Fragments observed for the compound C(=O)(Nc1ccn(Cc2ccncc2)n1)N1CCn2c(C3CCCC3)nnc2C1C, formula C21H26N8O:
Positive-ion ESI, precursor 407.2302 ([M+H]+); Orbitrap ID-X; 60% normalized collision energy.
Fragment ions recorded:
**Major (30-100%)** 70.065, 207.160, 164.118
**Moderate (5-30%)** 138.102, 92.049, 201.077, 44.049, 42.034, 244.119
**Minor (0-5%)** 192.137, 96.055, 205.144, 122.035, 233.140, 152.069, 80.049
